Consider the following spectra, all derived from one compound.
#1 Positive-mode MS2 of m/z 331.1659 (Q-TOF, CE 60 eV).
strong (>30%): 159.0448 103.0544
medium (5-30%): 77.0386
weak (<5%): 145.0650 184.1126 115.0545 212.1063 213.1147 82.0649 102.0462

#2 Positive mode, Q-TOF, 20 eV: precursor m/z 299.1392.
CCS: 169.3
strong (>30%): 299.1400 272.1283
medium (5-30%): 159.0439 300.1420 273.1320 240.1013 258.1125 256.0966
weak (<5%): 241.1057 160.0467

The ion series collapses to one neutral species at 330.1586 from 331.1659 as [M+H]+, 330.1581 from 299.1392 as [M+H-CH3OH]+.
{"formula": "C18H22N2O4", "fragments": "from the [M+H-CH3OH]+ precursor, 272.1283 C16H18NO3+, 258.1125 C15H16NO3+, 256.0966 C15H14NO3+, 240.1013 C15H14NO2+, 159.0439 C10H7O2+", "smiles": "CNC(=O)C1(COC)CCCN1C(=O)c1cc2cccc(C)c2o1"}
